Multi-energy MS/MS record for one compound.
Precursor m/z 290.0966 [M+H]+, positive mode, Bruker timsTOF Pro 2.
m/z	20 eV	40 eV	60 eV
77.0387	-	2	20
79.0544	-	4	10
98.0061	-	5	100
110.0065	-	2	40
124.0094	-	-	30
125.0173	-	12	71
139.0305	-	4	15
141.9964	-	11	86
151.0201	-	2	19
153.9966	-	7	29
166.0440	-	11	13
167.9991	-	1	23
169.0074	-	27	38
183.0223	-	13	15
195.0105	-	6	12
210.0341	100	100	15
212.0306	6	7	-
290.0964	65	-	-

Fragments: 210.0341 C8H8N3O2S+; 195.0105 C7H5N3O2S+; 166.0440 C7H8N3S+; 79.0544 C6H7+; 77.0387 C6H5+
Formula: C14H15N3O2S
Smiles: c1c(-c2ncc(C(=O)OC3(C4CC4)CC3)s2)cnn1C
